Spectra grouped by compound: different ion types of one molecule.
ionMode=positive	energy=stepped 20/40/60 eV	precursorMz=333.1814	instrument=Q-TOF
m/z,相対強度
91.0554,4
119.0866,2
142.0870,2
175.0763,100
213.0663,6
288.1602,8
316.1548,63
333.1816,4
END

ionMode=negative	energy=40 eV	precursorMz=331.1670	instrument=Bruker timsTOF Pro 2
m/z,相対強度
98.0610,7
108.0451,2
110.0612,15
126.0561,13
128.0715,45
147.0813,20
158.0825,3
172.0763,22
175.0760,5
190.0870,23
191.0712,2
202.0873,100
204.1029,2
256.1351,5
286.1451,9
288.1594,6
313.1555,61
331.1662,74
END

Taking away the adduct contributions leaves 332.1741 from 333.1814 as [M+H]+; 332.1743 from 331.1670 as [M-H]-.
- What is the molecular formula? C18H24N2O4
- Identify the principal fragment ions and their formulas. from the [M-H]- precursor, 313.1555 C18H21N2O3-, 202.0873 C12H12NO2-, 190.0870 C11H12NO2-, 172.0763 C11H10NO-, 128.0715 C6H10NO2-
- Annotation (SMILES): NC(=O)C1(CNC(=O)c2cc3c(cc2O)CCCC3)CCOCC1
- Which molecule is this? 4-{[(3-hydroxy-5,6,7,8-tetrahydronaphthalen-2-yl)formamido]methyl}oxane-4-carboxamide
